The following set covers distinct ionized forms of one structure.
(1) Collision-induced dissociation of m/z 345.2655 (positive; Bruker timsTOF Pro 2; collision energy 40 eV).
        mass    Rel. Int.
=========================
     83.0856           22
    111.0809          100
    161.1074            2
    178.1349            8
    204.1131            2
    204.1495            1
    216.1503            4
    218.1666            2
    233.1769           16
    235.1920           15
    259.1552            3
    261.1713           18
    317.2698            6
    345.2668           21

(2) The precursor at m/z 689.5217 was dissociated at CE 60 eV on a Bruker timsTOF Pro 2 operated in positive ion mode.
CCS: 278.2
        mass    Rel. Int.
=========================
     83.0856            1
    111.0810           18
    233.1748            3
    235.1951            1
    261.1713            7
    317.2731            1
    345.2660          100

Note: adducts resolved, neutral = 344.2582 from 345.2655 as [M+H]+, 344.2572 from 689.5217 as [2M+H]+.
Molecular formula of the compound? C20H32N4O. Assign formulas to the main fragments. from the [M+H]+ precursor, 261.1713 C14H21N4O+; 235.1920 C13H23N4+; 233.1769 C13H21N4+; 111.0809 C7H11O+; 83.0856 C6H11+. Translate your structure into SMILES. CCCC1(C(=O)N2CCC(c3cc(C4CCNCC4)n[nH]3)CC2)CC1.
